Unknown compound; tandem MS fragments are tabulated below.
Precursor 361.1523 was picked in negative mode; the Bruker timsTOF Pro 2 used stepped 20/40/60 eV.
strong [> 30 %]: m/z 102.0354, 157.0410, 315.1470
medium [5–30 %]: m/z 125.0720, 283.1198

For [M+HCOO]- the neutral molecule weighs 361.1523 - 44.9982 = 316.1541.
Formula: C16H20N4O3, +1.8 ppm, RDBE 9 (one of 36 candidates at 10 ppm).
Going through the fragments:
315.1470 C16H19N4O3-, loss of formic acid from the adduct (CH2O2)
283.1198 C15H15N4O2-, loss of C2H6O3
157.0410 C9H5N2O-, loss of C8H16N2O4
125.0720 C6H9N2O-, loss of C11H12N2O4
102.0354 C7H4N-, loss of C10H17N3O5
Portions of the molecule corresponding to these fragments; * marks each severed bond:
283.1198 *C(=O)N1CCCC(NC(=O)NCc2ccc(C#N)cc2)C1
157.0410 *C(=O)NCc1ccc(C#N)cc1
102.0354 *c1ccc(C#N)cc1
Identity: methyl 3-({[(4-cyanophenyl)methyl]carbamoyl}amino)piperidine-1-carboxylate, C16H20N4O3, structure COC(=O)N1CCCC(NC(=O)NCc2ccc(C#N)cc2)C1.
Stereo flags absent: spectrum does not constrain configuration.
